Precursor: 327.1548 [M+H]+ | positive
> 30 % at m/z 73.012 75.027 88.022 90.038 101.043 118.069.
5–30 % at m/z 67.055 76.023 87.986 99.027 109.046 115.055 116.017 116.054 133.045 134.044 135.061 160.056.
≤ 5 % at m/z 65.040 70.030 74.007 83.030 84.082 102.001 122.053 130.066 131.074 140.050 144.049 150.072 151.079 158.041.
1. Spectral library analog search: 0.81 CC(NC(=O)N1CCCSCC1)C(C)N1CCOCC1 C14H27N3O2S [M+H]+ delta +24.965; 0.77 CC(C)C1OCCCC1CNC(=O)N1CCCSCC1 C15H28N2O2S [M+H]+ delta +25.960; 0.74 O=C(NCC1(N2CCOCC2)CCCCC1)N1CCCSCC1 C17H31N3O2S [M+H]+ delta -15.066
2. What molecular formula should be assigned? C16H23FN2O2S
3. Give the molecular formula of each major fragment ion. 118.069 C5H12NS+; 101.043 C5H9S+; 90.038 C3H8NS+; 88.022 C3H6NS+; 73.012 C3H5S+
4. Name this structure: N-[1-(2-fluorophenyl)-1-methoxypropan-2-yl]-1,4-thiazepane-4-carboxamide
5. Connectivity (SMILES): O=C(NC(C)C(OC)c1ccccc1F)N1CCCSCC1
6. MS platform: Bruker timsTOF Pro 2
7. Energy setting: 60 eV
8. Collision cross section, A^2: 173.3
